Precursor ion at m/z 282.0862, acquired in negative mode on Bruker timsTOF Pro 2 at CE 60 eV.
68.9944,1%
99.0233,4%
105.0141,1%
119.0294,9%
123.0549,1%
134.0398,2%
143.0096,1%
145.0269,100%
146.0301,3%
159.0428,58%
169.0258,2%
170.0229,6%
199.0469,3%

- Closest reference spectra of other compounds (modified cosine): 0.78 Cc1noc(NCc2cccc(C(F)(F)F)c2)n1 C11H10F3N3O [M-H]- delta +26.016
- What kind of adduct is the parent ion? [M-H]-
- Which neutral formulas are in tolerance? C13H12F3N3O (+0.8 ppm), C8H10FN9O2 (-2.4 ppm), C9H19FN3O2PS (+5.3 ppm), C10H13N5O5 (+6.4 ppm), C13H15F2N3S (-7.1 ppm); 27 CHNOPSFCl formulas within 10 ppm
- Empirical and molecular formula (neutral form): C13H12F3N3O
- how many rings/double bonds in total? 8
- Elucidated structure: FC(F)(F)c1cccc(CNc2nc(C3CC3)no2)c1
